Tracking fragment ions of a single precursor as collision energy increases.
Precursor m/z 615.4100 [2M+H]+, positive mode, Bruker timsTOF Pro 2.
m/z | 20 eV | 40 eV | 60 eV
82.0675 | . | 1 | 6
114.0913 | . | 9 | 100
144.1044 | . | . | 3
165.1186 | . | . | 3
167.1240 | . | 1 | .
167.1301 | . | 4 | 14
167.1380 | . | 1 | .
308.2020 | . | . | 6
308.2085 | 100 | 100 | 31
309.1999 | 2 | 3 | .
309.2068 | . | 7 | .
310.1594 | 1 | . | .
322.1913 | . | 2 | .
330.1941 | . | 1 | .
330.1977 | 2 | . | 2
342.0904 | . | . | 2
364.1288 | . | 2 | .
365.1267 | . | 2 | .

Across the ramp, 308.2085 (C15H26N5O2+) is the base peak at the low end and 114.0913 (C6H12NO+) at the high end.
Fragments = 308.2085 C15H26N5O2+; 167.1301 C8H15N4+; 114.0913 C6H12NO+
Formula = C15H25N5O2
Smiles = COC1CC(C(=O)NCc2nnc3n2CCCCC3)N(C)C1
